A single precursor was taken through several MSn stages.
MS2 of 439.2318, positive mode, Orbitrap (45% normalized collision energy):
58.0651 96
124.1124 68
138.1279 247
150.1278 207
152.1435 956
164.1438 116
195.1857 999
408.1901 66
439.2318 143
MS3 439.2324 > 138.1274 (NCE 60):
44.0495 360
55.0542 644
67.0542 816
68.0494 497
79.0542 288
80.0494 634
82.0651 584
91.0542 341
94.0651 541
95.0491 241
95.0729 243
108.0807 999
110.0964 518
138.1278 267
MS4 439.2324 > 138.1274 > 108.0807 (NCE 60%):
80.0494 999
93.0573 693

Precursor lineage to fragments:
C22H30F3N4O2+ -(C13H14F3N3O2)-> C9H16N+ -(C2H6)-> C7H10N+
{"adduct": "[M+H]+", "formula": "C22H29F3N4O2", "smiles": "CC(C(=O)N1CC(=O)Nc2cc(C(F)(F)F)ccc21)N1CCCC2(CCN(C)CC2)C1"}
